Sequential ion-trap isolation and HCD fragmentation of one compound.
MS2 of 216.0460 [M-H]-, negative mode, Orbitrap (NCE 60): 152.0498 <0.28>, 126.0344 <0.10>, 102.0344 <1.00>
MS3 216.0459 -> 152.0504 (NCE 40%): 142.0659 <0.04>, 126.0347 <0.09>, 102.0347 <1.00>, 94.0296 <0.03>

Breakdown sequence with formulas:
C12H7FNO2- -(CHFO2)-> C11H6N-
- Formula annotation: C12H8FNO2
- Enter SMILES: O=C(O)c1ccc(-c2ccncc2)c(F)c1
